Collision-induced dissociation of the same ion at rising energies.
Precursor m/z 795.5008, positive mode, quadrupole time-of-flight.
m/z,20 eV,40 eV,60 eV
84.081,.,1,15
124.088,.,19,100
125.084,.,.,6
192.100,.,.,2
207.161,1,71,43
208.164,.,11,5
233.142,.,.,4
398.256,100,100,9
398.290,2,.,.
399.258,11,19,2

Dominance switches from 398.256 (C22H32N5O2+) to 124.088 (C6H10N3+) across the collision energy range.
- Adduct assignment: [2M+H]+
- Which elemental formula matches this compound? C22H31N5O2
- Connectivity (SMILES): CCOc1ccccc1CCNC(=O)N1CCCCC1c1nnc2n1CCCC2
- Name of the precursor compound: N-[2-(2-ethoxyphenyl)ethyl]-2-{5H,6H,7H,8H-[1,2,4]triazolo[4,3-a]pyridin-3-yl}piperidine-1-carboxamide
